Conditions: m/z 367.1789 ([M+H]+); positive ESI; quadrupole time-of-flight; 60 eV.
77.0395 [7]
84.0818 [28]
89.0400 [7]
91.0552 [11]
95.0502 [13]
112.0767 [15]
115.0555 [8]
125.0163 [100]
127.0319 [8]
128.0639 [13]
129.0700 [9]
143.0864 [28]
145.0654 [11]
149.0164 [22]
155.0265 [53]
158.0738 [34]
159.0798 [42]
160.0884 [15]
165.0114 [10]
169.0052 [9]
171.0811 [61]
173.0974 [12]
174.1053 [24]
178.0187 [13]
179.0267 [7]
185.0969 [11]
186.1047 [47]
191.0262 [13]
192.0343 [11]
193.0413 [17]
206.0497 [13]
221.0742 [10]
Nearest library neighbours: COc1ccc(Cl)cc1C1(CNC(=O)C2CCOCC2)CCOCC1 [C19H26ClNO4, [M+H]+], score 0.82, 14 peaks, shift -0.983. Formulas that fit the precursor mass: C11H27N8O2PS (+0.3 ppm), C12H26F4N4O2S (+1.0 ppm), C19H27ClN2O3 (+1.6 ppm); 65 CHNOPSFCl formulas within 10 ppm. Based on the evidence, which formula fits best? C19H27ClN2O3. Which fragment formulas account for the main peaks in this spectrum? 171.0811 C12H11O+; 159.0798 C11H11O+; 155.0265 C8H8ClO+; 125.0163 C7H6Cl+; 84.0818 C5H10N+. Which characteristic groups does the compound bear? amide; methoxy; primary amine; benzene ring; aryl chloride. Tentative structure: COc1ccc(Cl)cc1C1(CNC(=O)C2CCCC2N)CCOCC1.
